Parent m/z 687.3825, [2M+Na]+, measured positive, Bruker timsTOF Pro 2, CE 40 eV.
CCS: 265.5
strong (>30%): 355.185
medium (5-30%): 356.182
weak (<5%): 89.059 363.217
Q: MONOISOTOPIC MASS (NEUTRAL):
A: 332.1961
Q: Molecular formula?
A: C16H24N6O2
Q: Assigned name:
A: N-[1-(5-ethyl-1H-1,2,4-triazol-3-yl)ethyl]-1-methyl-3-(oxan-4-yl)-1H-pyrazole-4-carboxamide
Q: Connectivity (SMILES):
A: CCc1nc(C(C)NC(=O)c2cn(C)nc2C2CCOCC2)n[nH]1
